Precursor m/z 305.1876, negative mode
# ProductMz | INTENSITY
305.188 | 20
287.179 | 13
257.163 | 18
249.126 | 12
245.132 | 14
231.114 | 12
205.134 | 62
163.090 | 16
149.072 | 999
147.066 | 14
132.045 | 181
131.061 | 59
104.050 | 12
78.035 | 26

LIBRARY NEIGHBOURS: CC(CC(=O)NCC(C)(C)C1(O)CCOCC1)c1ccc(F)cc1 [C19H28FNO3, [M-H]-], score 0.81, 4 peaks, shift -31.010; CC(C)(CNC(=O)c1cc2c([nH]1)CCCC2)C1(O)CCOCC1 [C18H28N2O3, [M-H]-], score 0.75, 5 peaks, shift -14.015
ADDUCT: [M-H]-
NEUTRAL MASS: 306.1943
FORMULA: C17H26N2O3
GROUPS: amide; alcohol; pyridine
SMILES: CC(C)(CNC(=O)CCc1ccncc1)C1(O)CCCOC1
INSTRUMENT: Bruker timsTOF Pro 2
COLLISION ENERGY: 40 eV
CCS: 178.4
